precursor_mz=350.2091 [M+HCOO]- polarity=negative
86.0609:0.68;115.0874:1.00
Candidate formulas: C17H27N3O2 (+1.9 ppm), C15H32NO3P (-3.5 ppm), C16H32ClNO2 (-4.1 ppm), C10H24FN9O (+6.9 ppm); 9 CHNOPSFCl formulas within 10 ppm
Which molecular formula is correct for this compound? C17H27N3O2
Which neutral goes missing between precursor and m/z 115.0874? C13H17NO3
Deduced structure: CC(NC(=O)NCC(C)(C)C(N)=O)C(C)(C)c1ccccc1
Name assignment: 2,2-dimethyl-3-{[(3-methyl-3-phenylbutan-2-yl)carbamoyl]amino}propanamide
Instrument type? Bruker timsTOF Pro 2
Collision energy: 40 eV
Collision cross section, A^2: 188.8
